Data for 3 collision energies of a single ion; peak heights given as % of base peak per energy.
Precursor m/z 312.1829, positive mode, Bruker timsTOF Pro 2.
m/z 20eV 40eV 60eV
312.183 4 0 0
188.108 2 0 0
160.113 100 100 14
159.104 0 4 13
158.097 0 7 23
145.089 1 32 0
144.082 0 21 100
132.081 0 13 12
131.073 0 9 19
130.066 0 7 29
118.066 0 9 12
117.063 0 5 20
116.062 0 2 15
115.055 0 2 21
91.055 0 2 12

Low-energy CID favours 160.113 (C11H14N+), whereas high-energy CID favours 144.082 (C10H10N+).
ADDUCT	[M+H]+
FRAGMENTS	160.113 C11H14N+; 159.104 C11H13N+; 158.097 C11H12N+; 145.089 C10H11N+; 144.082 C10H10N+; 132.081 C9H10N+; 131.073 C9H9N+; 130.066 C9H8N+
FORMULA	C17H21N5O
NAME	N,N-dimethyl-4-{1-[3-(1H-1,2,4-triazol-1-yl)azetidine-1-carbonyl]cyclopropyl}aniline
SMILES	CN(C)c1ccc(C2(C(=O)N3CC(n4cncn4)C3)CC2)cc1
